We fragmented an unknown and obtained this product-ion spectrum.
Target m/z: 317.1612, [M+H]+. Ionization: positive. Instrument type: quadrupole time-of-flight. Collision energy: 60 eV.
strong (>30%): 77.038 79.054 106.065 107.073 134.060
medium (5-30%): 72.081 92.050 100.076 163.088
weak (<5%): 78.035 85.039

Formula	C16H20N4O3
Smiles	Cc1ccc(CC(=O)N2CC(C)OC(c3nnc(C)o3)C2)cn1
